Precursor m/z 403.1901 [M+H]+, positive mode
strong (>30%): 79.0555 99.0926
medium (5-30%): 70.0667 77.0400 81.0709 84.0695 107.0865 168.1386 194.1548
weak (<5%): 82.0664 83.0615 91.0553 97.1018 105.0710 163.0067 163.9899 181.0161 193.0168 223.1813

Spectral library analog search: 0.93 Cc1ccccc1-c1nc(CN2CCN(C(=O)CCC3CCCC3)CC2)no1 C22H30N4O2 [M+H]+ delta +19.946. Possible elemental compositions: C21H27ClN4O2 (+1.4 ppm), C13H25F3N6O5 (-2.6 ppm), C14H32ClN4O5P (+7.3 ppm), C14H26N8O4S (+7.6 ppm), C14H32FN4O4PS (-9.4 ppm); 113 CHNOPSFCl formulas within 10 ppm. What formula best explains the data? C21H27ClN4O2. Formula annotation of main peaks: 194.1548 C12H20NO+, 168.1386 C10H18NO+, 107.0865 C8H11+, 99.0926 C5H11N2+, 79.0555 C6H7+. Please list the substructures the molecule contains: amide; tertiary amine; benzene ring; piperazine; pyrimidine; aryl chloride. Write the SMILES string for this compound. O=C(CCC1CCCC1)N1CCN(Cc2nc3ccc(Cl)cc3c(=O)[nH]2)CC1. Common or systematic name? 6-chloro-2-{[4-(3-cyclopentylpropanoyl)piperazin-1-yl]methyl}-3,4-dihydroquinazolin-4-one. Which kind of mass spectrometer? Bruker timsTOF Pro 2. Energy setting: 60 eV. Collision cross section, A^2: 202.6.
